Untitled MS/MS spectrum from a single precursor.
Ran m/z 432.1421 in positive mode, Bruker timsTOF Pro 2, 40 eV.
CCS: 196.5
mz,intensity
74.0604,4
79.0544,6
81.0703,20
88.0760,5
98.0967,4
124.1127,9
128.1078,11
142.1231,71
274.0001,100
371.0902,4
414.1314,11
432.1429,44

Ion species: [M+H]+. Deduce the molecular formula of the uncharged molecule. C18H21ClF3N5O2. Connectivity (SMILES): O=C(NCC1CCCCN1CCO)c1cnn(-c2ncccc2Cl)c1C(F)(F)F.
